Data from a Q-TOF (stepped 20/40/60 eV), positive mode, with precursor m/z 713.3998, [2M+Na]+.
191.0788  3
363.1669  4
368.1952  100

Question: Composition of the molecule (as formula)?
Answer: C19H27N3O3
Question: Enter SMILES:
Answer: COc1ccc(C2CCN(C(=O)NC3CCN(C(C)=O)CC3)C2)cc1
Question: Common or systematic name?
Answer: N-(1-acetylpiperidin-4-yl)-3-(4-methoxyphenyl)pyrrolidine-1-carboxamide
